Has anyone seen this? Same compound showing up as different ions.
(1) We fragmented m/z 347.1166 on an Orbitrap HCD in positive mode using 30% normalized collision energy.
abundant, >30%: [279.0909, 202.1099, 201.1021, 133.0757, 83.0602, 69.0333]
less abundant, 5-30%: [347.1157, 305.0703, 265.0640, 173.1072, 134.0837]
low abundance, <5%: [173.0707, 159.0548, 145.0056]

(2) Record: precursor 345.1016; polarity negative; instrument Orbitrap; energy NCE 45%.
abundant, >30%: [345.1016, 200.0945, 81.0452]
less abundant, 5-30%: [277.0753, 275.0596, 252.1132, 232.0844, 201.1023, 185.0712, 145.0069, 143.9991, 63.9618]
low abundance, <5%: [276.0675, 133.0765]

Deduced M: 346.1093 from 347.1166 as [M+H]+, 346.1089 from 345.1016 as [M-H]-.
1. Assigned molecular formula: C16H18N4O3S
2. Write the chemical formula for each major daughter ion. from the [M-H]- precursor, 277.0753 C12H13N4O2S-; 145.0069 C4H5N2O2S-; 143.9991 C4H4N2O2S-; 81.0452 C4H5N2-; 63.9618 O2S-
3. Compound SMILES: Cn1cc(S(=O)(=O)Nc2ccc3c(c2)N(C(=O)C2CC2)CC3)cn1
